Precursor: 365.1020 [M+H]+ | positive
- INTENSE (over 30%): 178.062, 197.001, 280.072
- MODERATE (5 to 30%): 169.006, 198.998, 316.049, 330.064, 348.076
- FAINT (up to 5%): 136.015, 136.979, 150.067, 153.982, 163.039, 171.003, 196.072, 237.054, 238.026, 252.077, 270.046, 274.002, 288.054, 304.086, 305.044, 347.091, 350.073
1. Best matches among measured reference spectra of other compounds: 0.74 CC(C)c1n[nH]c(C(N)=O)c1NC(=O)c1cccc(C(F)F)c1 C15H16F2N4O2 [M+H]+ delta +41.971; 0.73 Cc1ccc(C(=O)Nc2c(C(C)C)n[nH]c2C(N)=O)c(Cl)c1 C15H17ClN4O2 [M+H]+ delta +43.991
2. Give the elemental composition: C16H17ClN4O4
3. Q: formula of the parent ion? C16H18ClN4O4+
4. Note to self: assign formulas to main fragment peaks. 280.072 C15H10N3O3+, 197.001 C9H6ClO3+, 178.062 C8H8N3O2+
5. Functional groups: ester; amide; methoxy; benzene ring; pyrazole; aryl chloride
6. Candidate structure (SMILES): COC(=O)c1ccc(Cl)c(C(=O)Nc2c(C(C)C)n[nH]c2C(N)=O)c1
7. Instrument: Bruker timsTOF Pro 2
8. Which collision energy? 40 eV
9. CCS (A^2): 185.0
